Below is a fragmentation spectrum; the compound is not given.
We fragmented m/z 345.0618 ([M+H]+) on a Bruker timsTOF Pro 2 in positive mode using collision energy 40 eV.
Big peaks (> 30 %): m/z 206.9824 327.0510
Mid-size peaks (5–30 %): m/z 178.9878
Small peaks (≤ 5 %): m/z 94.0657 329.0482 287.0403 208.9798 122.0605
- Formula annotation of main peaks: 327.0510 C15H11ClF3N2O+; 206.9824 C8H3ClF3O+; 178.9878 C7H3ClF3+; 94.0657 C6H8N+
- Calculated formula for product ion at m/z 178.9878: C7H3ClF3+
- Elemental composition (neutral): C15H12ClF3N2O2
- Which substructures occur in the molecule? amide; benzene ring; pyridine; trifluoromethyl; aryl chloride
- SMILES: Cc1ccn(C)c(=O)c1NC(=O)c1ccc(Cl)cc1C(F)(F)F
